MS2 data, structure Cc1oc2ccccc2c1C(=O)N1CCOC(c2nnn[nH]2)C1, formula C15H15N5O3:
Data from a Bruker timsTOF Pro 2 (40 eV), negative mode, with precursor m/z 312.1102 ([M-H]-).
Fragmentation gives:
strong (>30%): 131.0500 [C9H7O-]
medium (5-30%): 130.0416 133.0289 154.0738 [C5H8N5O-] 167.0499 169.0660 184.0752 [C12H10NO-] 196.0530 197.0570 198.0915 [C13H12NO-] 210.0561 [C13H8NO2-] 211.0621
CCS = 182.1
